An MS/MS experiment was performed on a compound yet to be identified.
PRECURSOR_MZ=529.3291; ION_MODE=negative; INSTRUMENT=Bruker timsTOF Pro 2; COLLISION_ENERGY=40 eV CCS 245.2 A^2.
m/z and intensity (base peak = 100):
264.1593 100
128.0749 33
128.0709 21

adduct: [2M-H]-
neutral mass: 265.1678
precursor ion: C30H45N2O6-
fragments: 264.1593 C15H22NO3-, 128.0709 C6H10NO2-
formula: C15H23NO3
rdbe: 5
groups: carboxylic acid, amide, piperidine
smiles: CC1CCC(=CC(=O)N2CCC(C(=O)O)CC2)CC1
